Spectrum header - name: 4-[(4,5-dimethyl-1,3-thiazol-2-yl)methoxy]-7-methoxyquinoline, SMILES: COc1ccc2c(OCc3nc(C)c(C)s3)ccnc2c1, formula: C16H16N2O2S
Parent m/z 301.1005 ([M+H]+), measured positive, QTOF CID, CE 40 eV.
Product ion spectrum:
strong (>30%): 126.038
medium (5-30%): 85.012 86.019 176.071
weak (<5%): 70.996 161.048
CCS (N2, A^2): 167.7
